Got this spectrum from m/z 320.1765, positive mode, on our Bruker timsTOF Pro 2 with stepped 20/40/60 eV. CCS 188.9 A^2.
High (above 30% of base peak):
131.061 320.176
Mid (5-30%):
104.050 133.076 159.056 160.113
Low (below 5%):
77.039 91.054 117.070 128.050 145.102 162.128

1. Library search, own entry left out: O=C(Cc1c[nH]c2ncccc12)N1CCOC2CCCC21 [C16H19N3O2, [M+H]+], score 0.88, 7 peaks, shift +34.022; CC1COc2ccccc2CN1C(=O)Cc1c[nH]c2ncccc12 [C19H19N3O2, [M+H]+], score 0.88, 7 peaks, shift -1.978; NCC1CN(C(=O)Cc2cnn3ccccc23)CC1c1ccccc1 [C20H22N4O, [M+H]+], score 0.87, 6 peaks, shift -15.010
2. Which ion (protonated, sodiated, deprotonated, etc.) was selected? [M+H]+
3. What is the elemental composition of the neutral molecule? C20H21N3O
4. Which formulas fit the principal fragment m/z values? 160.113 C11H14N+; 159.056 C9H7N2O+; 131.061 C8H7N2+
5. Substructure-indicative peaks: 91.054 = benzyl/tropylium
6. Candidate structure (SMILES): CC1CC(c2ccccc2)CN1C(=O)Cc1c[nH]c2ncccc12
